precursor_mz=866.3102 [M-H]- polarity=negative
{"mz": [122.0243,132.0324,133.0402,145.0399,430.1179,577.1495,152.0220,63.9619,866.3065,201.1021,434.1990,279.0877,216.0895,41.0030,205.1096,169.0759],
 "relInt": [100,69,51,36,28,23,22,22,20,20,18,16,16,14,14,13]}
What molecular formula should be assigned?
C45H50ClN7O7S
Is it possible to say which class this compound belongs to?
Organoheterocyclic compounds > Diazinanes > Piperazines
Inferred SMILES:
CC1(C)CCC(CN2CCN(c3ccc(C(=O)NS(=O)(=O)c4ccc(NCC5CCOCC5)c([N+](=O)[O-])c4)c(Oc4cnc5[nH]ccc5c4)c3)CC2)=C(c2ccc(Cl)cc2)C1
Structure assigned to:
Venetoclax
Instrument:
Orbitrap ID-X, MSn scans merged into one pseudo-MS2
Collision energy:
stepped or merged NCE 20/40/45/60
